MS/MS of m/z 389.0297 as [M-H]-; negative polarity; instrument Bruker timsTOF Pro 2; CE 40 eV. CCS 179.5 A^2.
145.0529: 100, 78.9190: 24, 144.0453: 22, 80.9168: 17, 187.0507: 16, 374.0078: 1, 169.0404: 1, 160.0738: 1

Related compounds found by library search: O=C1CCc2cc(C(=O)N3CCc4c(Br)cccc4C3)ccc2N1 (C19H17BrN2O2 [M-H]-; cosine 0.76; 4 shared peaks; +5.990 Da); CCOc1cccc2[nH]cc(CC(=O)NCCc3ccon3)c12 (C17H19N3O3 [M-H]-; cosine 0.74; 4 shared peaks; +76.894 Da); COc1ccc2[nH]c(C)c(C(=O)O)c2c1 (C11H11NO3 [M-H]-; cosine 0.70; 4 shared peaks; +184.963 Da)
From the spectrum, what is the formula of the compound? C18H16BrFN2O2
Structurally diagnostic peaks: 78.9190 = bromide
Q: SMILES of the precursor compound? COc1cccc2[nH]cc(CC(=O)NCc3cc(Br)ccc3F)c12
What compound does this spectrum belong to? N-[(5-bromo-2-fluorophenyl)methyl]-2-(4-methoxy-1H-indol-3-yl)acetamide
